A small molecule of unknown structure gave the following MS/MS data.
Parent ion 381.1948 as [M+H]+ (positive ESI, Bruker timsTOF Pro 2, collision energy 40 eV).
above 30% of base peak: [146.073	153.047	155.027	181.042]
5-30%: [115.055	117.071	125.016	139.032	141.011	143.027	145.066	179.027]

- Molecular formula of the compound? C20H29ClN2O3
- What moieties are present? amide; secondary amine; benzene ring; aryl chloride
- SMILES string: O=C(CNCc1cc(Cl)ccc1OCC1CCCO1)NC1CCCCC1
- Compound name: 2-[({5-chloro-2-[(oxolan-2-yl)methoxy]phenyl}methyl)amino]-N-cyclohexylacetamide
